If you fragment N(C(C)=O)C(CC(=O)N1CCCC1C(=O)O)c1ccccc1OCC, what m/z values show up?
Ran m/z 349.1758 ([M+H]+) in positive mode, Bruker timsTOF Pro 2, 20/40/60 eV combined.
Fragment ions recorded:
70.0652:5[C4H8N+] 77.0387:5[C6H5+] 91.0546:11[C7H7+] 103.0547:20[C8H7+] 105.0703:8[C8H9+] 107.0497:5[C7H7O+] 114.0557:47[C5H8NO2+] 121.0652:14[C8H9O+] 122.0609:12[C7H8NO+] 133.0653:4[C9H9O+] 147.0446:100[C9H7O2+] 149.0608:7[C9H9O2+] 149.0969:25[C10H13O+] 150.0924:59[C9H12NO+] 175.0759:42[C11H11O2+] 192.1029:71[C11H14NO2+] 234.1130:24[C13H16NO3+] 248.1291:30[C14H18NO3+] 290.1391:19[C16H20NO4+] 349.1759:5[C18H25N2O5+]
CCS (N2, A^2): 182.3
